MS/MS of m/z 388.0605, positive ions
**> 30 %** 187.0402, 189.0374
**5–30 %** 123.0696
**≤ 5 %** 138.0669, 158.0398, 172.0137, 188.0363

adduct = [M+H]+
formula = C16H18ClNO6S
groups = methoxy; aniline nitrogen; sulfonamide; benzene ring; aryl chloride
smiles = COc1ccc(OC)c(S(=O)(=O)Nc2cc(OC)c(Cl)cc2OC)c1
instrument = Bruker timsTOF Pro 2
collision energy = 20 eV
ccs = 180.8
